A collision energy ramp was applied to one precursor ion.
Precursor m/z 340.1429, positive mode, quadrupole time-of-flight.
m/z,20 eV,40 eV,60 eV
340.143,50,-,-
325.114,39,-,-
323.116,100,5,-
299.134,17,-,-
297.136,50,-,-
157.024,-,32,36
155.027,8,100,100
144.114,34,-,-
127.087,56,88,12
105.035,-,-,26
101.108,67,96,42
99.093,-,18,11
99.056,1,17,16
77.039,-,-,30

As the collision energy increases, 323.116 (C16H20ClN2O3+) gives way to 155.027 (C8H8ClO+) as the dominant ion.
- Which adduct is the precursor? [M+H]+
- Can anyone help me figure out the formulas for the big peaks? 323.116 C16H20ClN2O3+, 297.136 C15H22ClN2O2+, 155.027 C8H8ClO+, 144.114 C6H14N3O+, 127.087 C6H11N2O+, 105.035 C7H5O+, 101.108 C5H13N2+, 99.093 C5H11N2+
- Chemical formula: C16H22ClN3O3
- Molecule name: 4-[3-(3-chloro-4-methoxyphenyl)propanoyl]-1,4-diazepane-1-carboxamide
- Molecular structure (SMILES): N1(C(=O)CCc2ccc(OC)c(Cl)c2)CCCN(C(N)=O)CC1
